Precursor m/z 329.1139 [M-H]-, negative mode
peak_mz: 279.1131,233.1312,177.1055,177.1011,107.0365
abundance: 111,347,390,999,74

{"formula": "C15H20F2N2O2S", "fragments": "233.1312 C13H17N2O2-", "rdbe": "6", "smiles": "CSC(C)C(=O)NC1CCN(c2ccccc2OC(F)F)C1", "instrument": "Bruker timsTOF Pro 2", "collision_energy": "40 eV", "ccs": "175.8"}
